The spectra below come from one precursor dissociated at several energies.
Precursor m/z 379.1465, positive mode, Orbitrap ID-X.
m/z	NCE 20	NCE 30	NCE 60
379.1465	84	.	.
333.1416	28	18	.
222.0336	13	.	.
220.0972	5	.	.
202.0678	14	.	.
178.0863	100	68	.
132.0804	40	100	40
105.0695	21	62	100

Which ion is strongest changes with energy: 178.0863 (C10H12NO2+) at the low end, 105.0695 (C8H9+) at the high end.
Adduct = [M+H]+
Formula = C19H20F2N2O4
Smiles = O=C(CC(NCCc1ccccc1)C(=O)O)Nc1ccc(OC(F)F)cc1
